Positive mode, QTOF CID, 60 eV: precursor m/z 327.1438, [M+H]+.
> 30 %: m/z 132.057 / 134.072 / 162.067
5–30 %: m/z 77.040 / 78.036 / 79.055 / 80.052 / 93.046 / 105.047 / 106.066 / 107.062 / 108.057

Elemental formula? C15H17F3N4O
Structure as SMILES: Cc1[nH]nc2ncc(C(=O)N3CCCC(C(F)(F)F)C3C)cc12
